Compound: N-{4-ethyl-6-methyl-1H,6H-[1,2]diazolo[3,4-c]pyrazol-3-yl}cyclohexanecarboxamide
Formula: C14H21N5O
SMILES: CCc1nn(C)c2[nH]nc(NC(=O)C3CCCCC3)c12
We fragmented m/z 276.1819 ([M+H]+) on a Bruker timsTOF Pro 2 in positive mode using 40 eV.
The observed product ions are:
#M/Z	I %	ion
81.0453	3
81.0704	4	C6H9+
83.0863	12	C6H11+
95.0614	7
105.0449	3
107.0489	4	C7H7O+
121.0515	3	C5H5N4+
122.0723	12
123.0674	25	C5H7N4+
128.1080	6	C7H14NO+
134.0599	18
136.0883	8
148.0628	14	C6H6N5+
149.0833	100	C7H9N4+
151.0980	37	C7H11N4+
164.0938	5	C7H10N5+
166.1095	9	C7H12N5+
176.0942	31	C8H10N5+
204.1252	5	C10H14N5+
258.1724	7	C14H20N5+
